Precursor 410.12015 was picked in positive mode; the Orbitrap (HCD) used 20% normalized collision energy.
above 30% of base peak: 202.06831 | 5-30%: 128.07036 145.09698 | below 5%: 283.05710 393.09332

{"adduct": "[M+H]+", "neutral_mass": "409.1130", "fragments": "393.09332 C18H21N2O4S2+; 145.09698 C6H13N2O2+; 128.07036 C6H10NO2+", "formula": "C18H23N3O4S2", "groups": "amide, aniline nitrogen, sulfonamide, benzene ring, thiophene", "smiles": "CC(NC(=O)CCCCC(N)=O)c1ccccc1NS(=O)(=O)c1cccs1"}
